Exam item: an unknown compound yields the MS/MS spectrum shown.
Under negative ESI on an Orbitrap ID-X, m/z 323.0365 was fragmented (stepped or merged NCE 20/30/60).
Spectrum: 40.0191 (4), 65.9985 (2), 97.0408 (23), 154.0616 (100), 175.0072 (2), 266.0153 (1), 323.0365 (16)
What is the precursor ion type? [M-H]-. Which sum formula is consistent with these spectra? C13H13ClN4O2S. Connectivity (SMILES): Cn1c(NC(=S)Nc2ccc(Cl)cc2)cc(=O)n(C)c1=O.
